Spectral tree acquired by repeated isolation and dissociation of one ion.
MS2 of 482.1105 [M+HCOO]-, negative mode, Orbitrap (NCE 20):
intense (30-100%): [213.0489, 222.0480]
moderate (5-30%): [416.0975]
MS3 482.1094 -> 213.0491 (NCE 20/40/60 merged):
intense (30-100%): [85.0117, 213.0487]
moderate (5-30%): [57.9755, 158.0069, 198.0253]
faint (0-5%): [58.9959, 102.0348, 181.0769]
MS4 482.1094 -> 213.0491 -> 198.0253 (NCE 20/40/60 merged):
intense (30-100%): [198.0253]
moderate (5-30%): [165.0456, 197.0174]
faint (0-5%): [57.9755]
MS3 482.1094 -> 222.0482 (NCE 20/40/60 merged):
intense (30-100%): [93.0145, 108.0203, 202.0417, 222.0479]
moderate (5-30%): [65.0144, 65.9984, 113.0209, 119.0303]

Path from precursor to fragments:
C23H18F2N5O3S- -(C11H9F2N3O3)-> C12H9N2S- -(CH3)-> C11H6N2S-
C23H18F2N5O3S- -(C13H12N2O2S)-> C10H6F2N3O-
{"formula": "C22H17F2N5OS", "smiles": "s1cc(-c2ccc(C#N)cc2)nc1C(C)C(O)(Cn1cncn1)c1ccc(F)cc1F", "name": "Ravuconazole"}
